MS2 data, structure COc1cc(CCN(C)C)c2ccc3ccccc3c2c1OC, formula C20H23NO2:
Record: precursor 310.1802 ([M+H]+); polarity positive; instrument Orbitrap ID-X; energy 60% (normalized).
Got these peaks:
dominant (over 30%): m/z 235.0753 [C16H11O2+] 58.0649 [C3H8N+] 234.1038 [C17H14O+] 219.0804 [C16H11O+] 250.0986 [C17H14O2+]
intermediate (5 to 30%): m/z 207.0803 [C15H11O+] 191.0853 [C15H11+] 179.0854 [C14H11+] 221.0961 [C16H13O+] 203.0853 [C16H11+] 218.0725 [C16H10O+] 221.0596 [C15H9O2+]
